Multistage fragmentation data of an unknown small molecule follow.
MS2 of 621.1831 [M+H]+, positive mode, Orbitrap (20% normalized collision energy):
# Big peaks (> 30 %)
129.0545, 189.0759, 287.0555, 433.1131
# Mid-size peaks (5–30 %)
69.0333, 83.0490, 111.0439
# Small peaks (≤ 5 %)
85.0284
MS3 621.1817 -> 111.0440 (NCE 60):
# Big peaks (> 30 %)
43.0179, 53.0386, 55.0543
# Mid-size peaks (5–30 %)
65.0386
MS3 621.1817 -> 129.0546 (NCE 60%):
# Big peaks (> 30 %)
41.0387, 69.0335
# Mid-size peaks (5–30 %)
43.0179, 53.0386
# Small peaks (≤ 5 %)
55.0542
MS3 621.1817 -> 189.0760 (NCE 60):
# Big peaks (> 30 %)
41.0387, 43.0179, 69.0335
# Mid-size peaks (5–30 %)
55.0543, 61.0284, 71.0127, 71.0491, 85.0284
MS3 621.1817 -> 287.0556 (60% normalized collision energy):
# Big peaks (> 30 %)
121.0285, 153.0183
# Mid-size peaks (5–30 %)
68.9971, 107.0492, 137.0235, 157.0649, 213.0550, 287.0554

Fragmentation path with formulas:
C29H33O15+ -(C23H26O13)-> C6H7O2+
C29H33O15+ -(C23H24O12)-> C6H9O3+
C29H33O15+ -(C21H20O10)-> C8H13O5+
C29H33O15+ -(C14H22O9)-> C15H11O6+
formula	C29H32O15
class	Flavonoids / Flavonoid glycosides
np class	Shikimates and Phenylpropanoids / Flavonoids
smiles	CC(=O)OC1C(C)OC(Oc2c(-c3ccc(O)cc3)oc3cc(OC4OC(C)C(O)C(O)C4O)cc(O)c3c2=O)C(O)C1O
reported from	Epimedium sutchuenense, Dryopteris crassirhizoma
